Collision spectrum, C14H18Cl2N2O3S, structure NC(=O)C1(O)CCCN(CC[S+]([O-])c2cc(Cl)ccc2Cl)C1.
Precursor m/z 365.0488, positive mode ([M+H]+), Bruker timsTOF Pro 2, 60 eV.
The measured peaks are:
strong (>30%): 82.0657 [C5H8N+] 126.0918 [C7H12NO+]
medium (5-30%): 70.0658 [C4H8N+] 80.0500 [C5H6N+] 81.0579 [C5H7N+] 98.0971 [C6H12N+] 100.0765 [C5H10NO+] 108.0814 [C7H10N+] 110.0605 [C6H8NO+] 112.0760 [C6H10NO+] 153.1025 [C8H13N2O+] 171.1131 [C8H15N2O2+]
